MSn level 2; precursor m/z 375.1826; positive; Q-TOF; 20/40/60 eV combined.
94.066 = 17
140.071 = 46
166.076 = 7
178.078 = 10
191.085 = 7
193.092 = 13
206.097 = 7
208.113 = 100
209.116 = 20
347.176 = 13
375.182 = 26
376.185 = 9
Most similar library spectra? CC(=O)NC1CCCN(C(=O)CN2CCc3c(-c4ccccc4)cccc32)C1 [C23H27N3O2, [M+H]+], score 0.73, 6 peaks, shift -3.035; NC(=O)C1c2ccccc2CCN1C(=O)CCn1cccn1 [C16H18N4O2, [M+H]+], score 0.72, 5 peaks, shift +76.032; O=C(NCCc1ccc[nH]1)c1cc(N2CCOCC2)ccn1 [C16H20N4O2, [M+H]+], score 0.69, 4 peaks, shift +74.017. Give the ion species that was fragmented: [M+H]+. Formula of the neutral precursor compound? C22H22N4O2. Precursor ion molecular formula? C22H23N4O2+. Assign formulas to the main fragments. 208.113 C15H14N+, 206.097 C15H12N+, 191.085 C15H11+, 178.078 C14H10+. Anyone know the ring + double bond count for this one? 14. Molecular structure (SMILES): c1cc(-c2ccccc2)cc2c1CCN(C(=O)c1cn(C3CCOC3)nn1)C2.
